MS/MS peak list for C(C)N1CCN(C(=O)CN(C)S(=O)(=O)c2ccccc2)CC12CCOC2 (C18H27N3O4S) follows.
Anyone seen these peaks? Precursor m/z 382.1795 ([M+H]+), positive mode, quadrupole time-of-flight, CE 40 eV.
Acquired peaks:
# m/z (Th) | height | label
83.050 | 100 | C5H7O+
184.043 | 90 | C8H10NO2S+
141.001 | 90 | C6H5O2S+
141.103 | 60 | C7H13N2O+
77.039 | 35 | C6H5+
283.112 | 32 | C13H19N2O3S+
100.076 | 22 | C5H10NO+
337.123 | 20 | C16H21N2O4S+
195.113 | 18 | C10H15N2O2+
195.137 | 15 | 
255.081 | 12 | C11H15N2O3S+
CCS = 182.2
